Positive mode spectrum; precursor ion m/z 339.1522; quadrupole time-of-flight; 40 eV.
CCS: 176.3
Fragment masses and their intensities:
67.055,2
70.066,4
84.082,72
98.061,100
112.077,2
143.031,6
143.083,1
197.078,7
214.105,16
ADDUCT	[M+H]+
NEUTRAL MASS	338.1442
PRECURSOR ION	C17H21F2N2O3+
DIAGNOSTIC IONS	84.082 = tetrahydropyridinium (piperidine type)
FORMULA	C17H20F2N2O3
RDBE	8
GROUPS	amide, lactam, benzene ring, aryl fluoride
SMILES	O=C1CCCC(C(=O)NC2CCCC2Oc2cc(F)cc(F)c2)N1
